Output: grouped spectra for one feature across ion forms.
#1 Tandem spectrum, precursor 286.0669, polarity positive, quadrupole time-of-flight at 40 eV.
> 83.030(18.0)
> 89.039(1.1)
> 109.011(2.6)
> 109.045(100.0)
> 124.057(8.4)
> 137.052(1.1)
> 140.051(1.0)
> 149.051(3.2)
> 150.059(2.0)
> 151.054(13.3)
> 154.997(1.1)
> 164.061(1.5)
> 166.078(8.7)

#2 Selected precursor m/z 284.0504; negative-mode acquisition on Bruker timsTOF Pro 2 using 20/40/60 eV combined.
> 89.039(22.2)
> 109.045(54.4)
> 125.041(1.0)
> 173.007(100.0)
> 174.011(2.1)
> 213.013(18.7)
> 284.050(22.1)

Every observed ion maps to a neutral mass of 285.0596 from 286.0669 as [M+H]+, 285.0577 from 284.0504 as [M-H]-.
{"formula": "C11H12FN3O3S", "fragments": "from the [M-H]- precursor, 173.007 C7H6FO2S-; 109.045 C7H6F-; 89.039 C7H5-", "smiles": "CCc1nc(NS(=O)(=O)c2cccc(F)c2C)no1"}
